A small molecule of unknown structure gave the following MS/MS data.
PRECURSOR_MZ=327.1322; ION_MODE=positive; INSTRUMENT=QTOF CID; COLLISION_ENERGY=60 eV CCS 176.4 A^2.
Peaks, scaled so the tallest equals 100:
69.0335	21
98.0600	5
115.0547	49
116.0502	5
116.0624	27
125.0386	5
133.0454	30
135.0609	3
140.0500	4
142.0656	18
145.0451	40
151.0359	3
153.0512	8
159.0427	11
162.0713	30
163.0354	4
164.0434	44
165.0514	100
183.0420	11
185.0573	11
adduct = [M+H]+
formula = C16H17F3N2O2
smiles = O=C(CNC(=O)C1CC1)NC1CC1c1ccccc1C(F)(F)F
